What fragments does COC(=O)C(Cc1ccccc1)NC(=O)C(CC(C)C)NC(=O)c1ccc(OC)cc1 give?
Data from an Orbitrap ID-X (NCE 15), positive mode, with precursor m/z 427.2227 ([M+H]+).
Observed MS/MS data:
mz,intensity
135.0444,13
180.1020,17
220.1333,32
248.1280,100
